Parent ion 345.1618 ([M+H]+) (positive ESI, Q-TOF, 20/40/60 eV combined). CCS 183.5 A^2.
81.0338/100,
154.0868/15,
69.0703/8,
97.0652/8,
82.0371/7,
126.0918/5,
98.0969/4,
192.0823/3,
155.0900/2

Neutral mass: 344.1536. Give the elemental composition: C19H21FN2O3. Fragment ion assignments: 154.0868 C8H12NO2+; 126.0918 C7H12NO+; 97.0652 C6H9O+; 81.0338 C5H5O+; 69.0703 C5H9+. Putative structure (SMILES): O=C(NCC(=O)N(Cc1ccco1)c1ccc(F)cc1)C1CCCC1.
